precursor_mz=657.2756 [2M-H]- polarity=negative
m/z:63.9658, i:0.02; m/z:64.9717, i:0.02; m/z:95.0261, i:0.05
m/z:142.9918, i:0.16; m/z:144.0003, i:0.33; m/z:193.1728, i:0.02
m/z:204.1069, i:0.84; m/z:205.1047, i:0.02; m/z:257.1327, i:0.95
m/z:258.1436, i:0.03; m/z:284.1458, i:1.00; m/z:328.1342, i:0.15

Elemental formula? C14H23N3O4S. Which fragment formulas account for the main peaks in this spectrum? 204.1069 C9H18NO2S-, 142.9918 C4H3N2O2S-, 95.0261 C4H3N2O-. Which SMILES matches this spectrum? CC1(C)CCC(C)(C)N(S(=O)(=O)c2cnn(CC(=O)O)c2)C1. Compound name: 2-{4-[(2,2,5,5-tetramethylpiperidin-1-yl)sulfonyl]-1H-pyrazol-1-yl}acetic acid. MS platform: Bruker timsTOF Pro 2. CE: 60 eV. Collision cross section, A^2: 245.7.
